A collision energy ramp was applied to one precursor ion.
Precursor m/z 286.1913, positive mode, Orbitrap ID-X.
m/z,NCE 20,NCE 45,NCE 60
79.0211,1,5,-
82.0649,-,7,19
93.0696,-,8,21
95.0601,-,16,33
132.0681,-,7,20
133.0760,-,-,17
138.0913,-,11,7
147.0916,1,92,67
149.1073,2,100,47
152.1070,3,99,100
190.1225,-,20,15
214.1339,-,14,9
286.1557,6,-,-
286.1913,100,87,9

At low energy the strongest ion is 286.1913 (C17H24N3O+), but at high energy 152.1070 (C9H14NO+) outgrows it.
Q: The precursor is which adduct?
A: [M+H-H2O]+
Q: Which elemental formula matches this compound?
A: C17H25N3O2
Q: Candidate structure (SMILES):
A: Cn1nccc1C1OCCC1CN1CC2CC3CC2C1C3O
